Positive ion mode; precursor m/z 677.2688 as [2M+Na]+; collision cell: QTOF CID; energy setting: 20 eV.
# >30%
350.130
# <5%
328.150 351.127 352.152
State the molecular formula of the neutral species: C15H19F2N3O3
Precursor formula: C30H38F4N6NaO6+
